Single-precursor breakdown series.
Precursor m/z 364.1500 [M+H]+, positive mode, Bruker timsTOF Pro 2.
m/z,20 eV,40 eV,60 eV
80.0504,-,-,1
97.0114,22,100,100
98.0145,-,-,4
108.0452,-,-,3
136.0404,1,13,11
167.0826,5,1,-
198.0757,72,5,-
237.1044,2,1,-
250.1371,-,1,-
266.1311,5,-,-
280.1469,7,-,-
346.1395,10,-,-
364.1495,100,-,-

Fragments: 198.0757 C10H13FNS+; 136.0404 C7H6NO2+
Formula: C18H22FN3O2S
Smiles: Cc1ccc(C(=O)N(C)CC2CC(F)CN2Cc2cccs2)c(=O)[nH]1
